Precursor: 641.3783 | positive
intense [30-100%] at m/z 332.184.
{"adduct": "[2M+Na]+", "neutral_mass": "309.1940", "formula": "C17H27NO4", "fragments": "332.184 C17H27NNaO4+", "rdbe": "5", "instrument": "Bruker timsTOF Pro 2", "collision_energy": "60 eV", "ccs": "252.9"}
